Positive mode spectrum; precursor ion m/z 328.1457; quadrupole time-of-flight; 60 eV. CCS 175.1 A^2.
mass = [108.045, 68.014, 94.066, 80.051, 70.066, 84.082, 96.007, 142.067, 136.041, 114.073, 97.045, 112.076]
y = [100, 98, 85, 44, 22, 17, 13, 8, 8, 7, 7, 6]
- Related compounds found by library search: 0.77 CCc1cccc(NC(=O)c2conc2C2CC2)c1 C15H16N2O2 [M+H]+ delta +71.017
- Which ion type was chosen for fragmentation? [M+H]+
- Possible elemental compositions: C15H19F2N3O3 (-3.1 ppm), C10H25N5O3S2 (-4.5 ppm), C11H23F2N5S2 (+6.5 ppm), C12H20F3N3O4 (-6.6 ppm); 41 CHNOPSFCl formulas within 10 ppm
- What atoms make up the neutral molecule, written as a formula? C15H19F2N3O3
- Precursor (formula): C15H20F2N3O3+
- Peak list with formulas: 114.073 C6H9FN+, 112.076 C6H10NO+, 96.007 C4H2NO2+, 84.082 C5H10N+, 70.066 C4H8N+, 68.014 C3H2NO+
- 2D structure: CN(C(=O)c1conc1C1CC1)C1CC(NC(=O)C(C)(F)F)C1
